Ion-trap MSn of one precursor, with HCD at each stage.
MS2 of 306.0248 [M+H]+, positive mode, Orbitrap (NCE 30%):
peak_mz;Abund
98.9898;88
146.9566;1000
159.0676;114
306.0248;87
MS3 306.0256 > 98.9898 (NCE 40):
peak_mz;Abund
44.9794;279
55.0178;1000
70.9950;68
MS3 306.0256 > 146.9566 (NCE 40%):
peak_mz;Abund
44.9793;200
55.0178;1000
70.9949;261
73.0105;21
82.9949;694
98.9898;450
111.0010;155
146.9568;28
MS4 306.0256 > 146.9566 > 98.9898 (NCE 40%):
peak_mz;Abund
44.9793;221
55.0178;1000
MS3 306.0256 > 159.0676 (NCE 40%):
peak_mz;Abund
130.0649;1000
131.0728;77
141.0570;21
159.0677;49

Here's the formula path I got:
C14H12NO3S2+ -(C10H9NO)-> C4H3O2S2+ -(OS)-> C4H3OS+
C14H12NO3S2+ -(C4H3O2S2)-> C10H9NO+
{"formula": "C14H11NO3S2", "smiles": "c1(=O)cc(C)c2ccccc2n1S(=O)(=O)c1cccs1"}
